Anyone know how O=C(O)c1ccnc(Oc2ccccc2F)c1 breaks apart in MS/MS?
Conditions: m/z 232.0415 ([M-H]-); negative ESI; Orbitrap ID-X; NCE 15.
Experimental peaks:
#;M/Z;intensity;Ion
1;111.025;100;C6H4FO-
2;232.041;80;C12H7FNO3-
3;168.045;26;C11H6NO-
4;188.051;7;C11H7FNO-
5;212.035;5;C12H6NO3-
6;94.029;4;C5H4NO-
